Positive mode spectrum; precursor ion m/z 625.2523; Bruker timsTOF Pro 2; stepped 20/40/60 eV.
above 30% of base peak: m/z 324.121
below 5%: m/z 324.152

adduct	[2M+Na]+
formula	C17H19NO4
fragments	324.121 C17H19NNaO4+
rdbe	9
